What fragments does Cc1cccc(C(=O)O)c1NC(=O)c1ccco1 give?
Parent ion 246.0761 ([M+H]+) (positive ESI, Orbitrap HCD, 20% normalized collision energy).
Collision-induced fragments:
{"ions": {"95.013": [8, "C5H3O2+"], "134.060": [21, "C8H8NO+"], "160.039": [27, "C9H6NO2+"], "228.066": [100, "C13H10NO3+"]}}
